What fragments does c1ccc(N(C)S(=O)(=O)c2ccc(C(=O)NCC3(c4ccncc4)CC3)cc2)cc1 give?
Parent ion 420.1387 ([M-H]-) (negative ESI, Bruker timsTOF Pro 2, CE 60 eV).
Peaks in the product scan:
m/z       Abund
76.0315   87
104.0511  4
106.0668  28
118.0666  61
132.0397  7
132.0458  20
139.9942  100
145.0761  8
173.0723  8
250.1096  55
250.1164  16
